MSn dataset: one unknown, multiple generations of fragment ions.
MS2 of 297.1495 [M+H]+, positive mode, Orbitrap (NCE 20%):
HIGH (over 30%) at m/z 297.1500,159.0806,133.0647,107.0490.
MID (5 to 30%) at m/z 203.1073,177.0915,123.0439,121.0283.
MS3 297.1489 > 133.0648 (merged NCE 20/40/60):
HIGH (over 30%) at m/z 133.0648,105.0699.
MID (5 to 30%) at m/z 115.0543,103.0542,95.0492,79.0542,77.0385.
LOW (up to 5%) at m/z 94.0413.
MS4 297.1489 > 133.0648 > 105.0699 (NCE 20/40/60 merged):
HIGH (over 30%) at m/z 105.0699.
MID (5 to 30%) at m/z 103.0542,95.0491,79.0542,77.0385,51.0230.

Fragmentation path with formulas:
C19H21O3+ -(C10H12O2)-> C9H9O+ -(CO)-> C8H9+
{"formula": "C19H20O3", "smiles": "O=C(C=Cc1ccc(O)cc1)CCCCc1ccc(O)cc1", "name": "1,7-Bis(4-hydroxyphenyl)hept-1-en-3-one"}
